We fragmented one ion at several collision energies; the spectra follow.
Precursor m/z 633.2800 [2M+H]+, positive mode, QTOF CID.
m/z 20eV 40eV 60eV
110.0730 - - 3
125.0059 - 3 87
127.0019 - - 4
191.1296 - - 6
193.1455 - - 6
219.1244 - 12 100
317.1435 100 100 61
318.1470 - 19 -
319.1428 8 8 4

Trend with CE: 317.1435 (C16H21N4OS+) dominant early, 219.1244 (C11H15N4O+) dominant late.
{"fragments": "317.1435 C16H21N4OS+; 219.1244 C11H15N4O+; 125.0059 C6H5OS+", "formula": "C16H20N4OS", "smiles": "Cc1ccc(C(=O)N2CCC(c3nnc4n3CCC4)CC2)s1"}
